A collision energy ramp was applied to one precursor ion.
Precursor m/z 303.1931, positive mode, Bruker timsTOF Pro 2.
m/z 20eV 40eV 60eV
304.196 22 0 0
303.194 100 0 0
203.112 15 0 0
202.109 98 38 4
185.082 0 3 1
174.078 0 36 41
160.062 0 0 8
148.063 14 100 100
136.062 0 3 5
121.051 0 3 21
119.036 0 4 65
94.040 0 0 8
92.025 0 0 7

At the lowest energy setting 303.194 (C15H23N6O+) is the base peak; at the highest, 148.063 (C6H6N5+) is.
Adduct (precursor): [M+H]+. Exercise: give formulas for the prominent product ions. 202.109 C10H12N5+, 174.078 C8H8N5+, 148.063 C6H6N5+, 121.051 C5H5N4+, 119.036 C5H3N4+. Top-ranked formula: C15H22N6O. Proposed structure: N1(c2ncnc3nc[nH]c23)CCC(NC2CCOCC2)CC1.
